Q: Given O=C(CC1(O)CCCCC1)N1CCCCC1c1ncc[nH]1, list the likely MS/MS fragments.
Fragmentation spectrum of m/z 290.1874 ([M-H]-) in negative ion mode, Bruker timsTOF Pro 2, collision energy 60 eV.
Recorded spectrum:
80.0383 (140, C4H4N2-), 93.0460 (49, C5H5N2-), 106.0544 (999, C6H6N2-), 117.0455 (534, C7H5N2-), 131.0615 (121, C8H7N2-), 133.0769 (223, C8H9N2-), 148.0881 (180, C8H10N3-), 150.1035 (716, C8H12N3-)
Collision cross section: 169.7
